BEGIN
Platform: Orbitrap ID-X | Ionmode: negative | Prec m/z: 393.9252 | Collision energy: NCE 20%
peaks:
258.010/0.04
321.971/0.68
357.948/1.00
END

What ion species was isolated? [M+Cl]-
Molecular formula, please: C9H11Cl2N3O4S2
Annotated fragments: 357.948 C9H10Cl2N3O4S2-; 321.971 C9H9ClN3O4S2-; 258.010 C9H9ClN3O2S-
Enter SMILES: CN1C(CCl)Nc2cc(Cl)c(S(N)(=O)=O)cc2S1(=O)=O
Any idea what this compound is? methyclothiazide
